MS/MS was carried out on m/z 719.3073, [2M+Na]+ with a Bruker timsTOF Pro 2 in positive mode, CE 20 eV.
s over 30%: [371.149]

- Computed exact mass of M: 348.1586
- Anyone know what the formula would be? C20H20N4O2
